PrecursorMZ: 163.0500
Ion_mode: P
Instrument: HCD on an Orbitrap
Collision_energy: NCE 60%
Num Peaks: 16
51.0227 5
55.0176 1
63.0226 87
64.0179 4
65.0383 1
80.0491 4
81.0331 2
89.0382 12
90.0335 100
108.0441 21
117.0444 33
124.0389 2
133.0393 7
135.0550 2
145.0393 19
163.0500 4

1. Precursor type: [M+H]+
2. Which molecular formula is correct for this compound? C8H6N2O2
3. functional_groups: carboxylic acid
4. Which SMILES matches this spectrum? O=C(O)c1ccc2cccnn12
